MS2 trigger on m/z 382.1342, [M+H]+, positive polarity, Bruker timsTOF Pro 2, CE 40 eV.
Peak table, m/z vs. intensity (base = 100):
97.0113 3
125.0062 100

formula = C19H19N5O2S
precursor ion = C19H20N5O2S+
groups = amide; pyrrolidine; thiophene
smiles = Cc1csc(C(=O)N2CC3CCCC3(c3nc(-c4cnccn4)no3)C2)c1
